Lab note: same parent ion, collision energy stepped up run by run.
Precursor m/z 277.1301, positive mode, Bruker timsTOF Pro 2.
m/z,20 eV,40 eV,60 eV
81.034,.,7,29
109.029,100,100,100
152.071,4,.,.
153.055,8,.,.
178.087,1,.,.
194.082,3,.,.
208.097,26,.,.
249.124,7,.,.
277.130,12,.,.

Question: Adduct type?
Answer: [M+H]+
Question: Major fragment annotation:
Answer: 208.097 C11H14NO3+, 109.029 C6H5O2+, 81.034 C5H5O+
Question: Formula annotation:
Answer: C13H16N4O3
Question: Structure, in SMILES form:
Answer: Cc1cc(C(=O)N2CCOC(Cn3ccnn3)C2)co1
